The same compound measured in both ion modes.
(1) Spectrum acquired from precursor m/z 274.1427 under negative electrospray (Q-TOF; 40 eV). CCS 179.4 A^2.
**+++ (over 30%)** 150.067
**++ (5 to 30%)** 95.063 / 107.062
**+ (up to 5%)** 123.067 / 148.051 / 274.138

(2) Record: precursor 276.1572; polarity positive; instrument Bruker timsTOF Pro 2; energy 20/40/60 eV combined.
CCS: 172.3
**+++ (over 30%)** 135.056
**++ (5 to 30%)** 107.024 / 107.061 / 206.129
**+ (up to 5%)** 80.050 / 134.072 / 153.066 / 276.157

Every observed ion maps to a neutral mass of 275.1500 from 274.1427 as [M-H]-, 275.1499 from 276.1572 as [M+H]+.
Formula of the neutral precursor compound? C12H17N7O
Assign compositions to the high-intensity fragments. from the [M+H]+ precursor, 206.129 C11H16N3O+; 135.056 C7H7N2O+; 107.061 C6H7N2+; 107.024 C5H3N2O+; 80.050 C5H6N+
Give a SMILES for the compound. CCCC(NC(=O)c1cn2c(n1)CCC2)c1nnn[nH]1
Compound: N-[1-(1H-1,2,3,4-tetrazol-5-yl)butyl]-5H,6H,7H-pyrrolo[1,2-a]imidazole-2-carboxamide
